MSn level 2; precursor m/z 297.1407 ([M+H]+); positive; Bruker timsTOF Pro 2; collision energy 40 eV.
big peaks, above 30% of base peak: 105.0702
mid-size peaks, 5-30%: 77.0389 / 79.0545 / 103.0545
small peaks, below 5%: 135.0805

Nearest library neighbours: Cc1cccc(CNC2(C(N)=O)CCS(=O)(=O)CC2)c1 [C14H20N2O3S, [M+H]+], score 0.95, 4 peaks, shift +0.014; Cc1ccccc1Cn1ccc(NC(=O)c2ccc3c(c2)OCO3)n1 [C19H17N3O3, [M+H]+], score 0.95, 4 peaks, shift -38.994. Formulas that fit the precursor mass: C10H24N4O2S2 (-2.2 ppm), C12H25ClN2O2S (+3.0 ppm), C18H17FN2O (+3.1 ppm), C11H25N2O3PS (+3.6 ppm), C18H20N2S (-4.4 ppm); 28 CHNOPSFCl formulas within 10 ppm. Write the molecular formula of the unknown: C18H17FN2O. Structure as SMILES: COCc1cccc(CNc2ccnc3c(F)cccc23)c1.
